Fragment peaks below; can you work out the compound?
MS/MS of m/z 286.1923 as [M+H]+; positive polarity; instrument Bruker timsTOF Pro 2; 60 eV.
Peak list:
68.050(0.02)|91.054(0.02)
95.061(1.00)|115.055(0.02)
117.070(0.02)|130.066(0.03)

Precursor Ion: C17H24N3O+
Fragments: 130.066 C9H8N+; 95.061 C5H7N2+
Formula: C17H23N3O
Smiles: CCc1ccc(C2CN(Cc3ccnn3C)CCO2)cc1
Name: 2-(4-ethylphenyl)-4-[(1-methyl-1H-pyrazol-5-yl)methyl]morpholine
